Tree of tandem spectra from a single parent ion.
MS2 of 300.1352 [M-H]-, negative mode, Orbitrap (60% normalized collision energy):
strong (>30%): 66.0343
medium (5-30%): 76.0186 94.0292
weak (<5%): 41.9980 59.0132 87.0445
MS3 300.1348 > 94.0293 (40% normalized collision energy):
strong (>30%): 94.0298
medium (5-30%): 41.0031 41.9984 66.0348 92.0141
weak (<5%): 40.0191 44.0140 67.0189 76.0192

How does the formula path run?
C16H18N3O3- -(C11H14N2O2)-> C5H4NO-
Formula: C16H19N3O3
Smiles: O=C(NCCn1cccc1)c1ccc(OC2CCOC2)nc1
